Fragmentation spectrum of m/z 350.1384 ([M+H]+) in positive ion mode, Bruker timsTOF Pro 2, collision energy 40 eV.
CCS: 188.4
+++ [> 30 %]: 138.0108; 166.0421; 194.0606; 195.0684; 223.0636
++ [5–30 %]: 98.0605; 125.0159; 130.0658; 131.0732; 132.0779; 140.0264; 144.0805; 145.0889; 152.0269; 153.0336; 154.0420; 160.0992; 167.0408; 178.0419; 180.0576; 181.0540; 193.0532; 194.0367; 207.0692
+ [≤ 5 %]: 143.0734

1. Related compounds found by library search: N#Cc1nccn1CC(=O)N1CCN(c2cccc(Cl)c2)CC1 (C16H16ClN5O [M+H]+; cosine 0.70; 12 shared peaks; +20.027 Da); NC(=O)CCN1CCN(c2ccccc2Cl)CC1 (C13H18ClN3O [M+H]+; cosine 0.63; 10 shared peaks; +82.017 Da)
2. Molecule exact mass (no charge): 349.1306
3. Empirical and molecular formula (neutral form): C16H20ClN5O2
4. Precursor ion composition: C16H21ClN5O2+
5. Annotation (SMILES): COCc1cn(CC(=O)N2CCN(c3cccc(Cl)c3)CC2)nn1
